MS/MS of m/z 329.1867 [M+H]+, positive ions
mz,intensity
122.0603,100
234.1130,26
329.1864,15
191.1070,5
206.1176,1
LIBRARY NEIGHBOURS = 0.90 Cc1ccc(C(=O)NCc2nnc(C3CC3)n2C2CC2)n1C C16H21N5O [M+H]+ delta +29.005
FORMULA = C19H24N2O3
RDBE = 9
SMILES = O(C)c1cc2c(cc1OC)CCN(C(=O)c1ccc(C)n1C)CC2
NAME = 3-(1,5-dimethyl-1H-pyrrole-2-carbonyl)-7,8-dimethoxy-2,3,4,5-tetrahydro-1H-3-benzazepine
INSTRUMENT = Bruker timsTOF Pro 2
COLLISION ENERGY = 20 eV
CCS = 176.2
